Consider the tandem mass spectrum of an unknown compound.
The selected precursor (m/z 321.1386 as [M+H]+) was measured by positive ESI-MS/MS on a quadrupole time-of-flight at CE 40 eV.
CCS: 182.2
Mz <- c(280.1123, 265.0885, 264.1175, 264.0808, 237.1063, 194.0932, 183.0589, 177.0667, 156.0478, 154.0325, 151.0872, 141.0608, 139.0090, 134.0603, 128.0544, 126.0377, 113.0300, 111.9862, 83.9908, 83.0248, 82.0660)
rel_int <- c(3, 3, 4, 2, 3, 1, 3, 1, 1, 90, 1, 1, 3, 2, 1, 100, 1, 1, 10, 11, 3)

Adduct [M+H]+ -> M = 321.1386 - 1.0073 = 320.1313 Da
Note: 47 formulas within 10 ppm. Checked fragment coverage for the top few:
C12H21FN4O3S -1.6 ppm, 99%
C15H20N4O2S +2.0 ppm, 100%
C13H25N2O3PS -3.2 ppm, 100%
Equal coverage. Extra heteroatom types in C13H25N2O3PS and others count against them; C15H20N4O2S stands (+2.0 ppm, RDBE 8).
The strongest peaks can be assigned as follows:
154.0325 C7H8NOS+, loss of C8H13N3O
126.0377 C6H8NS+, loss of C9H13N3O2
83.9908 C3H2NS+, loss of C12H19N3O2
83.0248 C3H3N2O+, loss of C12H18N2OS
Fragment-to-structure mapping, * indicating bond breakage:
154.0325 *C(=O)c1cnc(C(C)C)s1
126.0377 *c1cnc(C(C)C)s1
83.9908 *c1cnc(*)s1
83.0248 *c1nc(C)no1
What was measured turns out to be Cc1noc(C2CCN(C(=O)c3cnc(C(C)C)s3)CC2)n1, i.e. C15H20N4O2S.
